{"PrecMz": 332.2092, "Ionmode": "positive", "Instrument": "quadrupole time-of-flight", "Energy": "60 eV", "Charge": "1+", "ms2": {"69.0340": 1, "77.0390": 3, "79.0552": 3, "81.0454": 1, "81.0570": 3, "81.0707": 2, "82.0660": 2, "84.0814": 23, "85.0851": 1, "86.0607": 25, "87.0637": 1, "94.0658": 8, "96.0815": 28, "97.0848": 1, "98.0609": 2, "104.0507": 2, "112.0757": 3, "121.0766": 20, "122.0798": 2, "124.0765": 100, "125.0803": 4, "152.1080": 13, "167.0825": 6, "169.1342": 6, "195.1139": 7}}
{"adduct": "[M+H]+", "formula": "C17H25N5O2", "smiles": "O=C(NC1CCc2cn[nH]c2C1)N1CCC(N2CCCC2=O)CC1"}
